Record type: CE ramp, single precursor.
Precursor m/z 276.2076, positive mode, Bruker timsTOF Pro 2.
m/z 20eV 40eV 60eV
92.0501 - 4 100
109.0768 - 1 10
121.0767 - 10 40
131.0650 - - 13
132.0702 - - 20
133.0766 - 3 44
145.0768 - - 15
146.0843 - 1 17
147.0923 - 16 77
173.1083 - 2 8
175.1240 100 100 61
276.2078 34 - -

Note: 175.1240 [C11H15N2+] is the top peak at low CE, replaced by 92.0501 [C6H6N+] once the energy is high.
1. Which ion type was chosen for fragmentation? [M+H]+
2. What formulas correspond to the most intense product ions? 175.1240 C11H15N2+; 147.0923 C9H11N2+; 146.0843 C9H10N2+; 145.0768 C9H9N2+; 133.0766 C8H9N2+; 132.0702 C8H8N2+; 121.0767 C7H9N2+; 92.0501 C6H6N+
3. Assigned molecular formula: C16H25N3O
4. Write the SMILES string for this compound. Cc1cccc(N2CCCC2CN2CCCC2CO)n1
5. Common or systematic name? (1-{[1-(6-methylpyridin-2-yl)pyrrolidin-2-yl]methyl}pyrrolidin-2-yl)methanol
